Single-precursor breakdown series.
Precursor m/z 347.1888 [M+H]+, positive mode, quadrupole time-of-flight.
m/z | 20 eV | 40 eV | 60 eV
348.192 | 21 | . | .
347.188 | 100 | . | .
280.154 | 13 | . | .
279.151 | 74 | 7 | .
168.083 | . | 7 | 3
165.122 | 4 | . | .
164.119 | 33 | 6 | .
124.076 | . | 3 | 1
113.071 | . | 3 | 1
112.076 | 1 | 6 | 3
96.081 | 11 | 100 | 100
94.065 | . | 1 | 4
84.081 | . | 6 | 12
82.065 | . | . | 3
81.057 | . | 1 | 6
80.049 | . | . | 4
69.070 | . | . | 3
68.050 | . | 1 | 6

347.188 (C18H24FN4O2+) rules the low-energy spectrum, and 96.081 (C6H10N+) rules the high-energy one.
Assigned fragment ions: 279.151 C15H20FN2O2+; 164.119 C9H14N3+; 96.081 C6H10N+; 84.081 C5H10N+. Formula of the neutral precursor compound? C18H23FN4O2. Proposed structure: O=C(CN1CCCC1Cn1cccn1)NCCOc1ccc(F)cc1. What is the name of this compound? N-[2-(4-fluorophenoxy)ethyl]-2-{2-[(1H-pyrazol-1-yl)methyl]pyrrolidin-1-yl}acetamide.
